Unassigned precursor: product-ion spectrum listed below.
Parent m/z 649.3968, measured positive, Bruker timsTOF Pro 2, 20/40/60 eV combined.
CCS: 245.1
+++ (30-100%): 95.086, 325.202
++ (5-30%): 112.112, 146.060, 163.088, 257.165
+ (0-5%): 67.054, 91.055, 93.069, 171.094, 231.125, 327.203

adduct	[2M+H]+
formula	C19H24N4O
smiles	O=C(NCc1ccc(Cn2cccn2)cc1)NC(C1CC1)C1CC1
name	3-(dicyclopropylmethyl)-1-({4-[(1H-pyrazol-1-yl)methyl]phenyl}methyl)urea
